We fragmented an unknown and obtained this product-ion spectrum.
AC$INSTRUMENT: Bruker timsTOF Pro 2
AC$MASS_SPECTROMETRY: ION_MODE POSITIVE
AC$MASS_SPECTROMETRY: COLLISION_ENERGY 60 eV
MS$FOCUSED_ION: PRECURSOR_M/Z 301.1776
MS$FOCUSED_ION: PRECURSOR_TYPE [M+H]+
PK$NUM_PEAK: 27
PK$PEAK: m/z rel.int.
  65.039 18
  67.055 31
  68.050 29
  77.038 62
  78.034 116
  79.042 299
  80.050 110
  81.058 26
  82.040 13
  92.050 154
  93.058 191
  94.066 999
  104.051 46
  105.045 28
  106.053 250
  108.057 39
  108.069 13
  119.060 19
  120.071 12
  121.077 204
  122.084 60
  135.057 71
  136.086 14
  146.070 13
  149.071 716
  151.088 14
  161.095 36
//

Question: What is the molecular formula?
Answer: C15H20N6O
Question: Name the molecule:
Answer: N,N-dimethyl-5-[2-(1H-1,2,4-triazol-3-yl)piperidine-1-carbonyl]pyridin-2-amine
Question: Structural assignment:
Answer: CN(C)c1ccc(C(=O)N2CCCCC2c2nc[nH]n2)cn1
